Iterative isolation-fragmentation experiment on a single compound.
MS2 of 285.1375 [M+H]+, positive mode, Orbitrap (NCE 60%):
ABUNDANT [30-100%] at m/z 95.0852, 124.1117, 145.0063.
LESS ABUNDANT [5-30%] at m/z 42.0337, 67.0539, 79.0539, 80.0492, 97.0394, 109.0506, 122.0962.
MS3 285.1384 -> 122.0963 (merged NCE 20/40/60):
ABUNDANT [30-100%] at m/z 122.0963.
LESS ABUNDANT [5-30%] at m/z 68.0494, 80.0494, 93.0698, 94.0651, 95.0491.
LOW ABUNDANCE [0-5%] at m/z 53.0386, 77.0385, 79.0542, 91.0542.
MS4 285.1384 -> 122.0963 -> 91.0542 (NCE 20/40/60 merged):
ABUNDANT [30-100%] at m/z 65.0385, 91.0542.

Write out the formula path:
C12H21N4O2S+ -(C4H9N3O2S)-> C8H12N+ -(CH5N)-> C7H7+
{"formula": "C12H20N4O2S", "smiles": "Cc1[nH]ncc1S(=O)(=O)N1CC2CCCC(N)C2C1"}
